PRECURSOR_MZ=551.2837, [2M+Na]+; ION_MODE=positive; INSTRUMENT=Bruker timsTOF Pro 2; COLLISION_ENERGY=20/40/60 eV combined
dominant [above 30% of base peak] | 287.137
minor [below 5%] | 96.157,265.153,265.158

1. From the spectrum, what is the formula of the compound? C14H20N2O3
2. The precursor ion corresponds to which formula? C28H40N4NaO6+
3. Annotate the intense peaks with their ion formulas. 287.137 C14H20N2NaO3+
